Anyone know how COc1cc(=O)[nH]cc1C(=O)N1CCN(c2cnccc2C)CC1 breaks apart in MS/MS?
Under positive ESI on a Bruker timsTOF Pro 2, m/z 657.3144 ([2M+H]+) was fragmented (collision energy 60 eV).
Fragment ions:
(152.0362 35)
(178.1351 100)
(179.1316 49)
CCS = 222.4
